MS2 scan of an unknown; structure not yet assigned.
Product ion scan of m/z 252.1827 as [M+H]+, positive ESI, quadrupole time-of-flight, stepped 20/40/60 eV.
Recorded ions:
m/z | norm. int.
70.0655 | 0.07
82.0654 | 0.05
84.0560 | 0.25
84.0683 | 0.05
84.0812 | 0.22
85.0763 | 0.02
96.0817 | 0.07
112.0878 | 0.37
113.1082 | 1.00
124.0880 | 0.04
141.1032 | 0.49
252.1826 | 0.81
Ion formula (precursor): C12H22N5O+
What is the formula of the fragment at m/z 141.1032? C7H13N2O+
Composition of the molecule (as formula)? C12H21N5O
Which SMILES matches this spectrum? CCC1C(=O)NCCN1Cc1c(C)nnn1CC
